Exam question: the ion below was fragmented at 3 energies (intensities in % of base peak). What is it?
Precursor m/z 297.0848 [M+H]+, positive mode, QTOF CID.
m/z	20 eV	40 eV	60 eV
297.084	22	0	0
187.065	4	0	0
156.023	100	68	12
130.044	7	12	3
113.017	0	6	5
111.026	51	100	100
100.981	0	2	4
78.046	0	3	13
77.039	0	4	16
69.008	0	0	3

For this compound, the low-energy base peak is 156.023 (C5H6N3OS+) and the high-energy base peak is 111.026 (C6H7S+).
1. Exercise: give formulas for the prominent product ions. 156.023 C5H6N3OS+, 130.044 C4H8N3S+, 111.026 C6H7S+
2. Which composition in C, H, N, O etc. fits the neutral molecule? C12H16N4OS2
3. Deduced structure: s1c(C)ccc1CN(C)C(=O)Nc1nnc(CC)s1
